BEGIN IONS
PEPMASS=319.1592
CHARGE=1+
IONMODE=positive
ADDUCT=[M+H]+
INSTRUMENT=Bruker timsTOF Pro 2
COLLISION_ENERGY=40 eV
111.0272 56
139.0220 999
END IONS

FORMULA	C16H22N4OS
FRAGMENTS	139.0220 C7H7OS+; 111.0272 C6H7S+
GROUPS	amide; piperidine; thiophene
SMILES	Cc1nc(C)n(C2CCCN(C(=O)c3cc(C)sc3C)C2)n1
